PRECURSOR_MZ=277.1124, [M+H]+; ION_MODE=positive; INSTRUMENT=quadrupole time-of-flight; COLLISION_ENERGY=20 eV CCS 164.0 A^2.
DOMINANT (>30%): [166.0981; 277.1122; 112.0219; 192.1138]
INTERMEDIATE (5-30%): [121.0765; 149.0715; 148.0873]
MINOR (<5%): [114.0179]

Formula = C13H16N4OS
Smiles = CC(NC(=O)c1cc(N(C)C)ccn1)c1nccs1
Name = 4-(dimethylamino)-N-[(1S)-1-(1,3-thiazol-2-yl)ethyl]pyridine-2-carboxamide
